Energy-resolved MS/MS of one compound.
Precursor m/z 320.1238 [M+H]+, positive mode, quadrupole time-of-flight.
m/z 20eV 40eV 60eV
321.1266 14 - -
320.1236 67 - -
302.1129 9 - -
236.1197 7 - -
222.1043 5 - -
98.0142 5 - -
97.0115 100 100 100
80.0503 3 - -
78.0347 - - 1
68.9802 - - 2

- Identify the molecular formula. C16H18FN3OS
- Write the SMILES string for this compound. O=C(NCC1CC(F)CN1Cc1cccs1)c1ccccn1
